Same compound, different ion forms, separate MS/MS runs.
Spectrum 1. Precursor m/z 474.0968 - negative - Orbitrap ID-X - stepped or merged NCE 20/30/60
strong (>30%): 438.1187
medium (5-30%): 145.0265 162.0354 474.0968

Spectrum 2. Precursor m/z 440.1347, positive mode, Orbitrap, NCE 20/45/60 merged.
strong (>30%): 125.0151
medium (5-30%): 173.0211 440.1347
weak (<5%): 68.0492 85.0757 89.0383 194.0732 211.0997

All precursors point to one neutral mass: 439.1274 from 474.0968 as [M+Cl]-, 439.1274 from 440.1347 as [M+H]+.
- Elemental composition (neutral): C21H21ClF3N3O2
- MS2 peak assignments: from the [M+H]+ precursor, 173.0211 C8H4F3O+, 125.0151 C7H6Cl+
- What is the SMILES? O=C(CNC(=O)c1cccc(C(F)(F)F)c1)NC1CCN(Cc2ccc(Cl)cc2)C1
- Library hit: CCR2 antagonist 4
